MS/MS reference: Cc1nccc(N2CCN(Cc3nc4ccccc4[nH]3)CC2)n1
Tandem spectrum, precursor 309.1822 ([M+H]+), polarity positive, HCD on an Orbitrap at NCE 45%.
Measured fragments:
56.049 3 C3H6N+
82.065 14 C5H8N+
110.071 6 C5H8N3+
123.079 3 C6H9N3+
131.060 59 C8H7N2+
134.071 2 C7H8N3+
136.087 100 C7H10N3+
160.087 2 C9H10N3+
162.103 79 C9H12N3+
179.129 29 C9H15N4+
191.129 22 C10H15N4+
